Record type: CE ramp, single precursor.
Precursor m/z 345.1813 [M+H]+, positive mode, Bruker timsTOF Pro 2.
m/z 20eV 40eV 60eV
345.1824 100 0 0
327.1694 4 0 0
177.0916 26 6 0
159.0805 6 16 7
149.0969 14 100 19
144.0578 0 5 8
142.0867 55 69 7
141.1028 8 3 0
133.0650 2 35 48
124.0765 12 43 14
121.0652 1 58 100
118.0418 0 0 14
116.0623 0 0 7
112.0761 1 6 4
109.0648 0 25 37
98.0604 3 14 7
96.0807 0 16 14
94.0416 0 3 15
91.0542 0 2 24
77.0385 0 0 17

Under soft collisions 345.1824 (C19H25N2O4+) leads; under hard collisions 121.0652 (C8H9O+) leads.
Question: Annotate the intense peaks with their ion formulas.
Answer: 177.0916 C11H13O2+; 159.0805 C11H11O+; 149.0969 C10H13O+; 142.0867 C7H12NO2+; 133.0650 C9H9O+; 124.0765 C7H10NO+; 121.0652 C8H9O+; 118.0418 C8H6O+
Question: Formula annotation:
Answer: C19H24N2O4
Question: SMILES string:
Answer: COc1ccc(C2(C(=O)N3CC(N4CCCC4=O)C3)CC(O)C2)cc1
Question: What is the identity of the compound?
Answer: 1-{1-[(1r,3r)-3-hydroxy-1-(4-methoxyphenyl)cyclobutanecarbonyl]azetidin-3-yl}pyrrolidin-2-one
